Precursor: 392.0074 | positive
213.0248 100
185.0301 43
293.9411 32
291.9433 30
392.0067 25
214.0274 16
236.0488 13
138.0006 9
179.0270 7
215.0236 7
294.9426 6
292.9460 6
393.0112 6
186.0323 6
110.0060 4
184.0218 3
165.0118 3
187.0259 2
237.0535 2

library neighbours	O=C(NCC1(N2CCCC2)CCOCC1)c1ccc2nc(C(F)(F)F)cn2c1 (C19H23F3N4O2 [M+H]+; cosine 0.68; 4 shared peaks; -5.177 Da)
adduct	[M+H]+
formula	C16H14BrN3O2S
smiles	O=C1CN(C(=O)c2cccnc2Sc2ccc(Br)cc2)CCN1
name	4-{2-[(4-bromophenyl)sulfanyl]pyridine-3-carbonyl}piperazin-2-one
instrument	Bruker timsTOF Pro 2
collision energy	20/40/60 eV combined
ccs	182.3
